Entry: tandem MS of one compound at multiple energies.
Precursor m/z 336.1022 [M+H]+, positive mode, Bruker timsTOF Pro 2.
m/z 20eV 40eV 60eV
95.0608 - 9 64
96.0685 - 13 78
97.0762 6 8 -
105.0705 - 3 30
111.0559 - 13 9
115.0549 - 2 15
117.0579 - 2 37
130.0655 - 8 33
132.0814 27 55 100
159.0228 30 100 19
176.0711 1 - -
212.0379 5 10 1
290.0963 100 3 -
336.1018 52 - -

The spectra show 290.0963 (C14H16N3O2S+) as the strongest signal at low energy, with 132.0814 (C9H10N+) taking its place at high energy.
{"fragments": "290.0963 C14H16N3O2S+; 132.0814 C9H10N+; 130.0655 C9H8N+; 117.0579 C8H7N+; 115.0549 C9H7+; 105.0705 C8H9+; 96.0685 C5H8N2+; 95.0608 C5H7N2+", "formula": "C15H17N3O4S", "smiles": "Cc1c(S(=O)(=O)N2CCc3ccccc3C2C(=O)O)cnn1C"}
